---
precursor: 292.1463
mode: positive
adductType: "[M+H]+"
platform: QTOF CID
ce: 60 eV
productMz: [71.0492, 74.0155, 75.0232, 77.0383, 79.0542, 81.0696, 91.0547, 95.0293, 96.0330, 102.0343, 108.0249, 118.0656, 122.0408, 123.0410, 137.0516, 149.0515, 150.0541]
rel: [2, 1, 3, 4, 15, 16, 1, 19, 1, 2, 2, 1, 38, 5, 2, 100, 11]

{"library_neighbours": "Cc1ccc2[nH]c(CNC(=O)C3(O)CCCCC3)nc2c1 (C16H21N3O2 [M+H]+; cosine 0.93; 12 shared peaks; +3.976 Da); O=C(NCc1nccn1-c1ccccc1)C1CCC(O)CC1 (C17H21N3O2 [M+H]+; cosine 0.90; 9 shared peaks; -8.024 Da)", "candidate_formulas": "C17H22ClNO (+0.1 ppm), C8H18FN9S (+0.1 ppm), C7H20ClF2N7O (+1.5 ppm), C15H18FN3O2 (+2.5 ppm), C12H22FN3O2S (-9.1 ppm); 19 CHNOPSFCl formulas within 10 ppm", "formula": "C15H18FN3O2", "diagnostic_ions": "77.0383 = phenyl", "smiles": "CC(O)(C(=O)NCc1nc2cc(F)ccc2[nH]1)C1CCC1", "name": "2-cyclobutyl-N-[(5-fluoro-1H-1,3-benzodiazol-2-yl)methyl]-2-hydroxypropanamide"}
